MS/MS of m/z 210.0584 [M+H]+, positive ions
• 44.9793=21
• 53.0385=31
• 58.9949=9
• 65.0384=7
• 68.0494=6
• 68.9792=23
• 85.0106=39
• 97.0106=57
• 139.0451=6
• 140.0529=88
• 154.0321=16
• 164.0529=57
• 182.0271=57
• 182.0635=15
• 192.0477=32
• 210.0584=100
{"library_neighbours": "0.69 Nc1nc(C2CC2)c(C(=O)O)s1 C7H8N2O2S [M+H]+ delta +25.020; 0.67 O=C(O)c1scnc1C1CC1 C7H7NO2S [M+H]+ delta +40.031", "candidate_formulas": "C10H11NO2S (+0.4 ppm), C8H5F2N5 (-0.9 ppm), C5H12ClN5S (+4.4 ppm)", "formula": "C10H11NO2S", "smiles": "O=C(O)c1sc(C2CC2)nc1C1CC1", "name": "dicyclopropyl-1,3-thiazole-5-carboxylic acid", "instrument": "Orbitrap ID-X, MSn scans merged into one pseudo-MS2", "collision_energy": "NCE 20/30/40/60 merged"}
